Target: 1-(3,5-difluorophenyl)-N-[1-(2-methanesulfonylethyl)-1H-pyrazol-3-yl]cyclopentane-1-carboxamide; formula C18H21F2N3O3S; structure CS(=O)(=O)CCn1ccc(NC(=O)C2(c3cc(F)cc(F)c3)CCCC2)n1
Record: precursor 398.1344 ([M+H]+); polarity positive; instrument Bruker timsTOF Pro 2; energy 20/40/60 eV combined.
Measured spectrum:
107.017 ... 10
127.036 ... 91
153.051 ... 3
181.083 ... 52
190.065 ... 6
200.049 ... 10
292.126 ... 4
398.135 ... 100
